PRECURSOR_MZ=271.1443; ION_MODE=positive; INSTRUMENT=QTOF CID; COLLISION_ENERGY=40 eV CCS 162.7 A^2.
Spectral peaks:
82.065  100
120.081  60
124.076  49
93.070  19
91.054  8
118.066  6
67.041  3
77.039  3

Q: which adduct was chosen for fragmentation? [M+H-H2O]+
Formula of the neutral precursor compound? C16H20N2O3
SMILES: Cc1noc(C)c1C(C)C(=O)NCc1ccccc1CO
